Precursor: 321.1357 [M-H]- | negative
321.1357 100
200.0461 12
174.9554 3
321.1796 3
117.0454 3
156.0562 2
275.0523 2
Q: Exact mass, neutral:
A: 322.1430
Q: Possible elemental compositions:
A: C18H18N4O2 (0.0 ppm), C10H20ClFN8O (-0.9 ppm), C10H22N6O4S (+2.0 ppm), C13H18F4N4O (+4.0 ppm); 21 CHNOPSFCl formulas within 5 ppm
Q: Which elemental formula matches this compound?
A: C18H18N4O2
Q: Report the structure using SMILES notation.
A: Cc1cccc(C)c1NC(=O)CNC(=O)c1ccc2[nH]ncc2c1
Q: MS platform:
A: Orbitrap ID-X
Q: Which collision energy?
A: NCE 20%
